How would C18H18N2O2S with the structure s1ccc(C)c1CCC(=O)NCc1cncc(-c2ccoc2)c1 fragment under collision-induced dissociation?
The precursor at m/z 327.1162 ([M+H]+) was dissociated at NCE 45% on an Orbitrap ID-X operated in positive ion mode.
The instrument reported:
mass  Abund
103.054  0.027
111.026  1.000
125.042  0.081
130.065  0.084
146.060  0.020
158.060  0.815
159.068  0.042
173.071  0.087
175.087  0.702
268.079  0.052
327.116  0.111
